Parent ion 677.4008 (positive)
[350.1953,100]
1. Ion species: [2M+Na]+
2. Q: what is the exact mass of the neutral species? 327.2059
3. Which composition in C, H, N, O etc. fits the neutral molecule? C18H25N5O
4. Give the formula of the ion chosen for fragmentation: C36H50N10NaO2+
5. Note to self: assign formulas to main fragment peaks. 350.1953 C18H25N5NaO+
6. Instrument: Bruker timsTOF Pro 2
7. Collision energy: 40 eV
8. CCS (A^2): 274.0
